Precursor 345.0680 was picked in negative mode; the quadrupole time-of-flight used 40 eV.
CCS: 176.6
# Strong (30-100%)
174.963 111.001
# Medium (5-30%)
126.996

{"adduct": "[M-H]-", "formula": "C14H19ClN2O4S", "groups": "amide, alcohol, sulfonamide, benzene ring, aryl chloride", "smiles": "CC1(NC(=O)C(CO)NS(=O)(=O)c2ccc(Cl)cc2)CCC1"}
